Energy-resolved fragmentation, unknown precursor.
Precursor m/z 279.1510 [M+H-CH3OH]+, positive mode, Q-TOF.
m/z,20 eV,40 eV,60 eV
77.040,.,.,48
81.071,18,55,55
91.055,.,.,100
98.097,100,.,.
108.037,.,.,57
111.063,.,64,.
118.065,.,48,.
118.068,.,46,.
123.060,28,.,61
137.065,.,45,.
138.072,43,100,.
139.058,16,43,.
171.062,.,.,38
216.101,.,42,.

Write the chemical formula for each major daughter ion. 139.058 C8H8FO+, 138.072 C8H9FN+, 137.065 C8H8FN+, 123.060 C8H8F+, 111.063 C7H8F+, 108.037 C7H5F+, 98.097 C6H12N+, 81.071 C6H9+. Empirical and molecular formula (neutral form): C16H23FN2O3. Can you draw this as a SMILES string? O=C(NCc1ccc(F)c(COC)c1)NC1CCC(O)CC1.
